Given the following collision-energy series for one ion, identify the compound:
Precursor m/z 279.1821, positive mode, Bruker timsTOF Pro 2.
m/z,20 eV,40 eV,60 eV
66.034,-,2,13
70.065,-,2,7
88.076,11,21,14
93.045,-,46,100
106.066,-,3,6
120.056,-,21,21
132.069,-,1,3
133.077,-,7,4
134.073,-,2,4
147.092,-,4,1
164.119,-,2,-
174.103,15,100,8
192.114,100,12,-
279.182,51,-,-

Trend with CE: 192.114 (C10H14N3O+) dominant early, 93.045 (C5H5N2+) dominant late.
{"adduct": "[M+H]+", "fragments": "192.114 C10H14N3O+; 174.103 C10H12N3+; 120.056 C6H6N3+; 93.045 C5H5N2+; 88.076 C4H10NO+; 66.034 C4H4N+", "formula": "C14H22N4O2", "smiles": "Cc1nccc(C(=O)NCC(C)(C)N2CCOCC2)n1", "name": "2-methyl-N-[2-methyl-2-(morpholin-4-yl)propyl]pyrimidine-4-carboxamide"}
